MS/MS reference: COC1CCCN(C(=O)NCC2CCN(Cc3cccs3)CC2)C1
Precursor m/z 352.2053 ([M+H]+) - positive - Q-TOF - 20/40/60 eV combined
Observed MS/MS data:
strong (>30%): 97.0113 237.1062
medium (5-30%): 352.2057 116.1075
weak (<5%): 84.0817 142.0868
